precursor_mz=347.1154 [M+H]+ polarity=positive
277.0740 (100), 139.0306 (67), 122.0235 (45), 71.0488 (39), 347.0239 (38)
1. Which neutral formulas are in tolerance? C18H19ClN2O3 (-0.9 ppm), C15H23Cl2F3O (+0.9 ppm), C12H20F2O9 (+1.7 ppm), C13H28Cl2N2S2 (+3.0 ppm), C10H16FN8O3P (+4.1 ppm); 43 CHNOPSFCl formulas within 5 ppm
2. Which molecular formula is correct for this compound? C18H19ClN2O3
3. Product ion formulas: 277.0740 C14H14ClN2O2+; 139.0306 C8H8Cl+; 122.0235 C6H4NO2+
4. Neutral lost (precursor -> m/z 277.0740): C4H6O
5. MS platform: Orbitrap ID-X
6. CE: NCE 45
